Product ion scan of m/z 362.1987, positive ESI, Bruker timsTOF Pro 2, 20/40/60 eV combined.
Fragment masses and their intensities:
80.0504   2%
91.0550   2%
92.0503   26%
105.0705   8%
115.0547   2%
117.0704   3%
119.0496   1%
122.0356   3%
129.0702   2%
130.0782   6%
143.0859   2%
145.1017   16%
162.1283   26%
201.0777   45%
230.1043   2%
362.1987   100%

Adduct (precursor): [M+H]+
Assigned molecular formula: C21H23N5O
Calc. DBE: 13
Connectivity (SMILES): Cc1cccc(C2CCN(C(=O)Nc3ccn(Cc4ccncc4)n3)C2)c1
